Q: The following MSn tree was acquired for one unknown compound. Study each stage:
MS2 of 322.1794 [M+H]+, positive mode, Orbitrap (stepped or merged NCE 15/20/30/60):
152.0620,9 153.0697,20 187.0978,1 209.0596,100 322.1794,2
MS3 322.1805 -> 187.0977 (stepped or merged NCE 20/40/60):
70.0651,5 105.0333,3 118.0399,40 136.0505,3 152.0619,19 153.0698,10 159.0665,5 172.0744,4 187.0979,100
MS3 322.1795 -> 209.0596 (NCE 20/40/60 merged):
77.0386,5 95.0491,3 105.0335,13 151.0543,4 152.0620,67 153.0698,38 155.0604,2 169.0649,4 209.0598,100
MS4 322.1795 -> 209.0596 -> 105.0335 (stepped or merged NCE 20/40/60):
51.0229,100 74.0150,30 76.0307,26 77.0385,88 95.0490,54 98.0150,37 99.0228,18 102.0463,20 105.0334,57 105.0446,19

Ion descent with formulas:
C21H24NO2+ -(C9H11O)-> C12H13NO+
C21H24NO2+ -(C7H15N)-> C14H9O2+ -(C7H4O)-> C7H5O+
FORMULA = C21H23NO2
SMILES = CC1CCC(N2C(=O)c3ccccc3C2(O)c2ccccc2)CC1
